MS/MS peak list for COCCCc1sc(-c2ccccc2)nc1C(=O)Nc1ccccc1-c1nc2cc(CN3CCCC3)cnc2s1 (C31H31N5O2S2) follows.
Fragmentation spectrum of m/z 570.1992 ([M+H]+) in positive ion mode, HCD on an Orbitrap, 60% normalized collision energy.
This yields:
strong (>30%): 97.0105 121.0105 200.0531 [C12H10NS+] 202.0325 [C11H8NOS+]
medium (5-30%): 104.0494 [C7H6N+] 122.9896 135.0262 174.0374 [C10H8NS+] 198.0376 [C12H8NS+] 226.0326 [C13H8NOS+] 228.0480 [C13H10NOS+] 230.0639 [C13H12NOS+] 240.0590 [C13H10N3S+] 252.0598 [C14H10N3S+] 254.0752 [C14H12N3S+] 268.0545 [C14H10N3OS+]
